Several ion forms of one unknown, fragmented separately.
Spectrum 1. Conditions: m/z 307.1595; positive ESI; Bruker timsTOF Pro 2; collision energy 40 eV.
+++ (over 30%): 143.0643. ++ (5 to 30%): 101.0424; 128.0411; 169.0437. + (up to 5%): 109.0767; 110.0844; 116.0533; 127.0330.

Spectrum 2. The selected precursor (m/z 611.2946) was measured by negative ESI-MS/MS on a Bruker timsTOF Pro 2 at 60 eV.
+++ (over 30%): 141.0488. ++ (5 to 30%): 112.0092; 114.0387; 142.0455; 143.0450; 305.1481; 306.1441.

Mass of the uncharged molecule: 306.1522 from 307.1595 as [M+H]+, 306.1509 from 611.2946 as [2M-H]-.
1. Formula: C15H22N4OS
2. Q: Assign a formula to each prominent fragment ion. from the [M+H]+ precursor, 169.0437 C7H9N2OS+; 143.0643 C6H11N2S+; 128.0411 C5H8N2S+
3. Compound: 1-[(4-cyanocyclohexyl)methyl]-3-(4-ethyl-5-methyl-1,3-thiazol-2-yl)urea
4. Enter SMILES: CCc1nc(NC(=O)NCC2CCC(C#N)CC2)sc1C
